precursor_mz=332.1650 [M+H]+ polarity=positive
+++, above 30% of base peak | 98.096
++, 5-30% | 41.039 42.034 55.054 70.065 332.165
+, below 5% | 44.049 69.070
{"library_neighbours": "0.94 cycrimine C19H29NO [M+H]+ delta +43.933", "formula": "C15H21N7S", "fragments": "98.096 C6H12N+, 70.065 C4H8N+, 69.070 C5H9+, 55.054 C4H7+, 44.049 C2H6N+, 42.034 C2H4N+, 41.039 C3H5+", "smiles": "CC(C)c1cc(-c2nn3c(CN4CCCCC4)nnc3s2)n[nH]1", "instrument": "Orbitrap ID-X, MSn scans merged into one pseudo-MS2", "collision_energy": "NCE 20/30/40/60 merged"}
